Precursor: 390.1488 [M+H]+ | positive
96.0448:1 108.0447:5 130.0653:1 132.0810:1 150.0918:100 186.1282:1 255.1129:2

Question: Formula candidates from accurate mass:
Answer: C18H21FN5O2P (-0.4 ppm), C11H25ClFN7O3S (+0.8 ppm), C19H23N3O4S (+1.5 ppm), C13H23ClF3N5O3 (-6.8 ppm); 111 CHNOPSFCl formulas within 10 ppm
Question: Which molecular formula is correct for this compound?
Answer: C19H23N3O4S
Question: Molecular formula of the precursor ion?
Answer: C19H24N3O4S+
Question: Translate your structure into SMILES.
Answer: NC(=O)C1Cc2ccccc2CN1Cc1ccc(S(=O)(=O)N2CCCC2)o1
Question: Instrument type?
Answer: Bruker timsTOF Pro 2
Question: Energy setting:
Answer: 40 eV
Question: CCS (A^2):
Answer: 189.2
